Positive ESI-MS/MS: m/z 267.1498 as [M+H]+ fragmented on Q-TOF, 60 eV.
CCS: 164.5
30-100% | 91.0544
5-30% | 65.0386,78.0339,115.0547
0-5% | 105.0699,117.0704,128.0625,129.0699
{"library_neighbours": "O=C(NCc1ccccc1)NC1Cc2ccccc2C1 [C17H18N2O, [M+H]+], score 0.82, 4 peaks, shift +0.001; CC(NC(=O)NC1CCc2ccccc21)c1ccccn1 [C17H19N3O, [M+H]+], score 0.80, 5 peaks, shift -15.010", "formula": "C17H18N2O", "rdbe": "10", "smiles": "C1CC(CNC(=O)c2ccccn2)(c2ccccc2)C1", "name": "N-[(1-phenylcyclobutyl)methyl]pyridine-2-carboxamide"}
